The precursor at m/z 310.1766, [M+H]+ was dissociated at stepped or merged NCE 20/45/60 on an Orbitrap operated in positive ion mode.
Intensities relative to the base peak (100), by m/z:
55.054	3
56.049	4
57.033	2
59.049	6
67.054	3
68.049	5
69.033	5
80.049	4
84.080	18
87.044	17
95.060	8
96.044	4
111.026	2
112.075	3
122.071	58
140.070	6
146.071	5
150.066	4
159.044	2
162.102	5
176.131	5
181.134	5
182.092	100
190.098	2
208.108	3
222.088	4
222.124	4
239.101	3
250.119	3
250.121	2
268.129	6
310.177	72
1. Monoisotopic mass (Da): 309.1689
2. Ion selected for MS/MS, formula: C15H24N3O4+
3. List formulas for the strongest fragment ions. 268.129 C12H18N3O4+; 182.092 C8H12N3O2+; 162.102 C9H12N3+; 146.071 C8H8N3+; 122.071 C6H8N3+; 87.044 C4H7O2+; 69.033 C4H5O+; 59.049 C3H7O+
4. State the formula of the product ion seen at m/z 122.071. C6H8N3+
5. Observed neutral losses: C3H6 (propene) to 268.129
6. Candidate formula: C15H23N3O4
7. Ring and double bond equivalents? 6
8. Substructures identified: ester; methoxy
9. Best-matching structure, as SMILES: CC(C)OC1(c2nnc3n2CCC(C(=O)OC)C3)CCOC1
